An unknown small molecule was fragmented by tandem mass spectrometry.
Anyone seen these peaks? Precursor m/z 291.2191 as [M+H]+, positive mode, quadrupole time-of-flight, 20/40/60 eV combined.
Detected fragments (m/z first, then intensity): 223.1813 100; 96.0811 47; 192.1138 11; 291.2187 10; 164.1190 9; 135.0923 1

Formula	C16H26N4O
Groups	amide; tertiary amine; piperidine; imidazole
Smiles	[nH]1ccnc1C1CCCCN1CC(=O)NC1CCCCC1
